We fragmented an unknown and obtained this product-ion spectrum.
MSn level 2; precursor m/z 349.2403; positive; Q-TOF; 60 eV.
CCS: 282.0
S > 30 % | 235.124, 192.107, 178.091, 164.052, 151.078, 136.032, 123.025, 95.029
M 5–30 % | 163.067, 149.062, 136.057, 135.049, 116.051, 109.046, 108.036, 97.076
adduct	[M+H]+
formula	C19H29FN4O
groups	amide, secondary amine, tertiary amine, aniline nitrogen, benzene ring, piperidine, piperazine
name	4-(4-ethylpiperazin-1-yl)-3-fluoro-N-methyl-N-(piperidin-4-yl)benzamide
smiles	CCN1CCN(c2ccc(C(=O)N(C)C3CCNCC3)cc2F)CC1
